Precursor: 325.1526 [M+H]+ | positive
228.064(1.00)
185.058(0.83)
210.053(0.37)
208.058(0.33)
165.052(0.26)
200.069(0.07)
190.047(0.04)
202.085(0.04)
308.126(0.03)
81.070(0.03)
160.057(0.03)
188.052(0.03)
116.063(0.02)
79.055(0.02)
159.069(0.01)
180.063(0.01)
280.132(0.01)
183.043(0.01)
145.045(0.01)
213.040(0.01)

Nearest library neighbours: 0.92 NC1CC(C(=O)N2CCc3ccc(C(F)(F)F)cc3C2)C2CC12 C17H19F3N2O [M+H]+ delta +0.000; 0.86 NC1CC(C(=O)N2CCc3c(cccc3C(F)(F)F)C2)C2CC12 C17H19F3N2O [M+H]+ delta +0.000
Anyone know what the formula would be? C17H19F3N2O
PRECURSOR_FORMULA: C17H20F3N2O+
Annotated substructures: amide; primary amine; benzene ring; trifluoromethyl
Elucidated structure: NC1CC(C(=O)N2CCc3cc(C(F)(F)F)ccc3C2)C2CC12
Instrument: Bruker timsTOF Pro 2
Energy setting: 40 eV
Collision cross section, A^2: 179.4
